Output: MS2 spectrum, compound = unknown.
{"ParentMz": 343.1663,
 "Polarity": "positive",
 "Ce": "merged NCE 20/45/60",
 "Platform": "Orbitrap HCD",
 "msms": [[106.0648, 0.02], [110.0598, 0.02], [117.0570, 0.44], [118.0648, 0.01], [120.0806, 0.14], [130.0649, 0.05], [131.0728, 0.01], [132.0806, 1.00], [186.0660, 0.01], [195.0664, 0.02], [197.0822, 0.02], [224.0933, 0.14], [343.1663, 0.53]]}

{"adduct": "[M+H]+", "formula": "C20H18N6", "smiles": "c1ccc(-n2ncc3c(N4CCC(c5ccccn5)C4)ncnc32)cc1"}
